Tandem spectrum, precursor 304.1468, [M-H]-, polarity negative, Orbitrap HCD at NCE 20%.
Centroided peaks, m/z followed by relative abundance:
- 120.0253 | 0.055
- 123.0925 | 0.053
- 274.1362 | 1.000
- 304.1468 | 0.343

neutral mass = 305.1540
precursor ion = C16H19FN3O2-
fragments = 274.1362 C15H17FN3O-; 123.0925 C7H11N2-; 120.0253 C7H3FN-
neutral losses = CH2O (formaldehyde) to 274.1362
formula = C16H20FN3O2
rdbe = 8
groups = amide, alcohol, benzene ring, pyrazole, aryl fluoride
smiles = CC(C)c1cc(C(=O)NC(CO)c2ccc(F)cc2)n(C)n1
